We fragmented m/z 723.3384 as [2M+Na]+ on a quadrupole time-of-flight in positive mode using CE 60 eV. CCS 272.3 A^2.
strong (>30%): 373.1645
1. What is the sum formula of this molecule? C20H22N4O2
2. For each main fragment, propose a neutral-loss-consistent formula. 373.1645 C20H22N4NaO2+
